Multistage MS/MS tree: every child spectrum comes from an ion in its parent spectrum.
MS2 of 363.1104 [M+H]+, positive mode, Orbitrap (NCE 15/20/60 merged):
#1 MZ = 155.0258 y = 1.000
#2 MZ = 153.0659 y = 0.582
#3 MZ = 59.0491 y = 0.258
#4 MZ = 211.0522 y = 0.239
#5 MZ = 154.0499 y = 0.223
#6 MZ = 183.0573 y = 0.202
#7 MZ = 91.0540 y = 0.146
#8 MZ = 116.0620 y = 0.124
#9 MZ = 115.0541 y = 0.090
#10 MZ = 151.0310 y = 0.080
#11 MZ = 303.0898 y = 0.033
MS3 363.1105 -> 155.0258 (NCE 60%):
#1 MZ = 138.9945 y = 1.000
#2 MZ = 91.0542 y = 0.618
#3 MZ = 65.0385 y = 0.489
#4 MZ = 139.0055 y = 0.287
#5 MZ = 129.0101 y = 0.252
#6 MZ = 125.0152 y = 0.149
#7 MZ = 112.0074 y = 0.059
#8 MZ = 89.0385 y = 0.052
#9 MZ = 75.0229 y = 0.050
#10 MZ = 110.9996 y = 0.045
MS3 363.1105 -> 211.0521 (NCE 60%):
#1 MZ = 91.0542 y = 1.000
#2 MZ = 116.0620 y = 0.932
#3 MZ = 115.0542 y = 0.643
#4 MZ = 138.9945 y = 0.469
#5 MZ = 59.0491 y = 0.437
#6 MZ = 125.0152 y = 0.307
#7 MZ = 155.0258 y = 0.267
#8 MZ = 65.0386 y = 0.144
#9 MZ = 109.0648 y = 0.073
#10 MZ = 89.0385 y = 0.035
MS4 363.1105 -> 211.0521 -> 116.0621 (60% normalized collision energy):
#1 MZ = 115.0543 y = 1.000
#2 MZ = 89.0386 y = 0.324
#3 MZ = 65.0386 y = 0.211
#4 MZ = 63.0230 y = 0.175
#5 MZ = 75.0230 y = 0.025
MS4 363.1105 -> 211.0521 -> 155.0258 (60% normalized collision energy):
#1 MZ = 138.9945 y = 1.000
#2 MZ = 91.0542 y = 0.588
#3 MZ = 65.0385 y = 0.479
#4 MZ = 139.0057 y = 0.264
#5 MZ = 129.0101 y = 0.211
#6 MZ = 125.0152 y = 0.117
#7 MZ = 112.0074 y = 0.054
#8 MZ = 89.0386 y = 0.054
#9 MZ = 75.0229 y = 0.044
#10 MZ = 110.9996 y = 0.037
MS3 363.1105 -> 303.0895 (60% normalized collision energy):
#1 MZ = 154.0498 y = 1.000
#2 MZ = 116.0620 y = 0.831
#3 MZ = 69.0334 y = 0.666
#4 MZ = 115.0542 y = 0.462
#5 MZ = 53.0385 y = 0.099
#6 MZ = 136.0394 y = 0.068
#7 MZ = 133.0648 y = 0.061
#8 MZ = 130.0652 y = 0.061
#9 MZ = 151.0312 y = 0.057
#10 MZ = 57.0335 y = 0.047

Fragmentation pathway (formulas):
C18H20ClN2O4+ -(C10H12N2O3)-> C8H8ClO+
C18H20ClN2O4+ -(C7H8N2O2)-> C11H12ClO2+ -(C2H4ClO2)-> C9H8+
C18H20ClN2O4+ -(C7H8N2O2)-> C11H12ClO2+ -(C3H4O)-> C8H8ClO+
C18H20ClN2O4+ -(C2H4O2)-> C16H16ClN2O2+
1. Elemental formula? C18H19ClN2O4
2. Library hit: methyl 2-(4-chlorophenyl)-2-[(5-cyclopropyl-1,2-oxazol-3-yl)formamido]butanoate
3. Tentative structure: CCC(NC(=O)c1cc(C2CC2)on1)(C(=O)OC)c1ccc(Cl)cc1
